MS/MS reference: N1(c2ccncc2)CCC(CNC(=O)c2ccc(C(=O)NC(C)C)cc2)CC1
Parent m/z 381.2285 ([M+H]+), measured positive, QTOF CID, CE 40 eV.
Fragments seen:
Tall, > 30 %: m/z 381.230 [C22H29N4O2+] 190.087 [C11H12NO2+]
Medium, 5–30 %: m/z 294.161 [C18H20N3O+] 321.172 [C19H21N4O+] 322.160 105.034 [C7H5O+] 339.182 [C19H23N4O2+]
Short, ≤ 5 %: m/z 175.124 [C11H15N2+]
Collision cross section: 188.2
